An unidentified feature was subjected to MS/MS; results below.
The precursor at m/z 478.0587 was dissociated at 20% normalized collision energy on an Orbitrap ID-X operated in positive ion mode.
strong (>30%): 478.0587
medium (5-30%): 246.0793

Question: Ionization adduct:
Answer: [M+H]+
Question: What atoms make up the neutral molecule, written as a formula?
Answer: C19H16ClN5O6S
Question: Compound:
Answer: VR23
Question: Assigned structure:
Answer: O=[N+]([O-])c1ccc(S(=O)(=O)N2CCN(c3ccnc4cc(Cl)ccc34)CC2)c([N+](=O)[O-])c1
